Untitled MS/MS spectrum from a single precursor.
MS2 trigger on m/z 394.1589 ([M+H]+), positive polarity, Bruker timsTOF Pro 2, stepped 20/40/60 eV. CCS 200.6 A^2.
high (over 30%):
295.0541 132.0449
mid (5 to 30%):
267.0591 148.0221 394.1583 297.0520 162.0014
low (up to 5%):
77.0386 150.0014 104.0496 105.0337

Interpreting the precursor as [M+H]+ gives M = 394.1589 - 1.0073, i.e. 393.1516 Da.
Within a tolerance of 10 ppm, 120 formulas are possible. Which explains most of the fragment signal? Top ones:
C16H22F3N3O5 +1.2 ppm, 89%
C22H23N3O2S +1.3 ppm, 97%
C14H19N9O5 +1.8 ppm, 95%
C12H21F2N9O2S +2.4 ppm, 97%
Fragment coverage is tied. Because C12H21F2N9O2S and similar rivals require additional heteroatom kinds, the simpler C22H23N3O2S is chosen (+1.3 ppm; RDBE 13).
Breaking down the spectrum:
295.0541 C16H11N2O2S+, loss of C6H13N
267.0591 C15H11N2OS+, loss of C7H13NO
162.0014 C8H4NOS+, loss of C14H20N2O
77.0386 C6H5+, loss of C16H19N3O2S; phenyl
Fragment-to-structure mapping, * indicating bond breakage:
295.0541 *C(=O)CSc1nc2ccccc2c(=O)n1-c1ccccc1
267.0591 *CSc1nc2ccccc2c(=O)n1-c1ccccc1
77.0386 *c1ccccc1
What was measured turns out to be c1(-n2c(SCC(=O)NC3CCCCC3)nc3ccccc3c2=O)ccccc1, i.e. C22H23N3O2S.
